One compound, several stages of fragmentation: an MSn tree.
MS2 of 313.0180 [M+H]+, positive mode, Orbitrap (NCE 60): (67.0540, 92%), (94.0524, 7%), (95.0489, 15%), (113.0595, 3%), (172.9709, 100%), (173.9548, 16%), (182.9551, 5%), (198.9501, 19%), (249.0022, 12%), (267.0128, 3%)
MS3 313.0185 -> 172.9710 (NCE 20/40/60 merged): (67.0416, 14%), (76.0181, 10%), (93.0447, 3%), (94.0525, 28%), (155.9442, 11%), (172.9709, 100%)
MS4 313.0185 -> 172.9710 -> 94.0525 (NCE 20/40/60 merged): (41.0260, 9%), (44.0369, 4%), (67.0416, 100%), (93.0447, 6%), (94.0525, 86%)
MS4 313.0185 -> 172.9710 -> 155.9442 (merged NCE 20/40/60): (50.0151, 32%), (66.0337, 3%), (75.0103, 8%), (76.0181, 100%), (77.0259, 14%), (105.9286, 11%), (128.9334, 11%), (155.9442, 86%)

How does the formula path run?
C12H14BrN2O3+ -(C7H8O3)-> C5H6BrN2+ -(Br)-> C5H6N2+
C12H14BrN2O3+ -(C7H8O3)-> C5H6BrN2+ -(H3N)-> C5H3BrN+
Formula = C12H13BrN2O3
Smiles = O=C(O)C1CCC(C(=O)Nc2ccc(Br)cn2)C1
